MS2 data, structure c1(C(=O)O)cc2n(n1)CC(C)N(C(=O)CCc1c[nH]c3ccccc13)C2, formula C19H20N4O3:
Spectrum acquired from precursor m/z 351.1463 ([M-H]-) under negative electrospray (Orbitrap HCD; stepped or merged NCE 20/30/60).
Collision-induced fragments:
**high** 178.098 [C9H12N3O-] / 351.146 [C19H19N4O3-]
**mid** 307.156 [C18H19N4O-] / 136.087 [C7H10N3-] / 222.088 [C10H12N3O3-]
**low** 67.030 [C3H3N2-] / 134.072 [C7H8N3-] / 119.061 [C7H7N2-]
